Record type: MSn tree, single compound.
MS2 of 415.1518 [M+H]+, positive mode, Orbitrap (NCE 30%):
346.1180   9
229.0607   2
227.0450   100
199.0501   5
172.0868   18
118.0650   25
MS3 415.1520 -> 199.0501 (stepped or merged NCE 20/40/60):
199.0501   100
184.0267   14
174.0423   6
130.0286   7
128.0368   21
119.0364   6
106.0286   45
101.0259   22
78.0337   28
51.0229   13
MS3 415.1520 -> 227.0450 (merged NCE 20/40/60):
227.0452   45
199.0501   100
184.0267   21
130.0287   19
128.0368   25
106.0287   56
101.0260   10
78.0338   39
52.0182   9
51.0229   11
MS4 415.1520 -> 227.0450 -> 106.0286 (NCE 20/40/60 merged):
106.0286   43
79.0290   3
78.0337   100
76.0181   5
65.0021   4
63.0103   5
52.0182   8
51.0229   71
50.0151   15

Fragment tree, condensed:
C22H19N6O3+ -(C11H12N4O)-> C11H7N2O2+
C22H19N6O3+ -(C10H12N4)-> C12H7N2O3+
Formula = C22H18N6O3
Smiles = o1nc(C)c2c(C(=O)NCc3ccccc3Cn3cncn3)cc(-c3ccco3)nc12
